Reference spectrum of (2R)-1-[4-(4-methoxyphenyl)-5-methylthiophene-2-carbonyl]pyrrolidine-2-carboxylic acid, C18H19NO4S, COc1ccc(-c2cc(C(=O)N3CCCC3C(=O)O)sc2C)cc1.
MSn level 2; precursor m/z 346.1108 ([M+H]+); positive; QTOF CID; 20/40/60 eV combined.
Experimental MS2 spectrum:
HIGH [over 30%]: 231.0485
MID [5 to 30%]: 146.0729 159.0807 188.0292 203.0527
LOW [up to 5%]: 103.0546 131.0495 144.0572 160.0344 171.0267 172.0340 216.0243
Ion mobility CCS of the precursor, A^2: 264.4
